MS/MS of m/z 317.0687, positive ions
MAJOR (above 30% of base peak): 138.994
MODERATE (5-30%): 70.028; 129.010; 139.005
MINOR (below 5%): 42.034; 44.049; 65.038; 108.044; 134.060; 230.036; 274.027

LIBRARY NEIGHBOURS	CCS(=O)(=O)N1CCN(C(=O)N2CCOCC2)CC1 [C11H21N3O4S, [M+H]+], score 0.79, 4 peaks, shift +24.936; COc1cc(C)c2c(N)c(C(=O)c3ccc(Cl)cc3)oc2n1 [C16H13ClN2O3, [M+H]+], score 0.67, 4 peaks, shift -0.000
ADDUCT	[M+H]+
FORMULA	C16H13ClN2O3
PRECURSOR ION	C16H14ClN2O3+
SMILES	O=C(Nc1ccc2c(c1)C(=O)NCCO2)c1cccc(Cl)c1
INSTRUMENT	Orbitrap ID-X
COLLISION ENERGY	NCE 60%
